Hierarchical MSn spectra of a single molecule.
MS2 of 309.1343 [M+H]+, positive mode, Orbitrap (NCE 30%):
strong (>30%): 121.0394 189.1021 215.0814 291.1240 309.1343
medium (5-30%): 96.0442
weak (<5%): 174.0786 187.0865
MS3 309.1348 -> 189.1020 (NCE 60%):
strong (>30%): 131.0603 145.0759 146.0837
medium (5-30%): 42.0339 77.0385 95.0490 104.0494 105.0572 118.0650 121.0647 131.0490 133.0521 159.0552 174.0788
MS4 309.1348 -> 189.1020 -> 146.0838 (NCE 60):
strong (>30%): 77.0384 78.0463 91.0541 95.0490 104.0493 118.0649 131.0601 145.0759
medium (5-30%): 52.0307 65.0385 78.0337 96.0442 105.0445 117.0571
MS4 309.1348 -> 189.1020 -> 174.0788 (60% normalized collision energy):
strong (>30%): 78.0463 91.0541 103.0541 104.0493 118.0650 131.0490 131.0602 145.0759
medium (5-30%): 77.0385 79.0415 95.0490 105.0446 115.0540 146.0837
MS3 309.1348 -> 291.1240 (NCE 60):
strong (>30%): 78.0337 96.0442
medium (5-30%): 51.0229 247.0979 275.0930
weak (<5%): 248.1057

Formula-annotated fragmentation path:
C17H17N4O2+ -(C6H4N2O)-> C11H13N2O+ -(C2H3O)-> C9H10N2+
C17H17N4O2+ -(C6H4N2O)-> C11H13N2O+ -(CH3)-> C10H10N2O+
C17H17N4O2+ -(H2O)-> C17H15N4O+
Formula: C17H16N4O2
Smiles: COc1ccc(-c2cc(C(=O)Nc3ccccn3)n(C)n2)cc1
Name: EiM08-38451
